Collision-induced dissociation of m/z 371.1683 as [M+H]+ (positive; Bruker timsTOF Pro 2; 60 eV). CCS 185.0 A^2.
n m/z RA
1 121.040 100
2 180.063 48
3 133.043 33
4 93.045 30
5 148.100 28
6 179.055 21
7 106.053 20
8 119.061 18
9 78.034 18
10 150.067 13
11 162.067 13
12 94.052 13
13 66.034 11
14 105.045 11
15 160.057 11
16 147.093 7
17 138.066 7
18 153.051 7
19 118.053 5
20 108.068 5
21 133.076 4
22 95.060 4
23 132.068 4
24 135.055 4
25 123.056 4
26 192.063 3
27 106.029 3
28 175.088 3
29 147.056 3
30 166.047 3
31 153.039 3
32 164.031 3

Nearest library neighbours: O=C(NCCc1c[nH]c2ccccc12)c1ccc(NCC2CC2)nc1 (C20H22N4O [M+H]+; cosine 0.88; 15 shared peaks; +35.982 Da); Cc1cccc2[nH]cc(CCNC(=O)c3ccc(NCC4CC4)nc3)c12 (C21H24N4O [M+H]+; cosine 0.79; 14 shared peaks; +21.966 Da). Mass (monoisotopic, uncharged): 370.1605. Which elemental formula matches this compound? C20H20F2N4O. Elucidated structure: O=C(NCCc1c[nH]c2cc(F)cc(F)c12)c1ccc(NCC2CC2)nc1.
